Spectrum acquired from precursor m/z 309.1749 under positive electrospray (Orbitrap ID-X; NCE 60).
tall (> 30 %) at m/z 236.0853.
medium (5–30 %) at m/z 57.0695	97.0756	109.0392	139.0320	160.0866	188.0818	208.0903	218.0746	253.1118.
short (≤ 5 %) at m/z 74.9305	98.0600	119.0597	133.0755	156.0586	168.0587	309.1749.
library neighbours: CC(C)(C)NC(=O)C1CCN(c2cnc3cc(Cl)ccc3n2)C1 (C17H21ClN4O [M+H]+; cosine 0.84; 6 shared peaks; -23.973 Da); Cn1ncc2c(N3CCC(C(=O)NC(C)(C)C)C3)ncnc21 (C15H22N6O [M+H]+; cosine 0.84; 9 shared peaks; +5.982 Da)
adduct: [M+H]+
formula: C15H24N4OS
fragments: 253.1118 C11H17N4OS+, 236.0853 C11H14N3OS+, 208.0903 C10H14N3S+
rdbe: 6
smiles: CSc1nc(C)cc(N2CCC(C(=O)NC(C)(C)C)C2)n1
